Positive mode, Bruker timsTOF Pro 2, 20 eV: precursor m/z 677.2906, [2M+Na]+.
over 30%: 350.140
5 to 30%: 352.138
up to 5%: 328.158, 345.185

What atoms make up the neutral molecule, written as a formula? C16H25NO4S
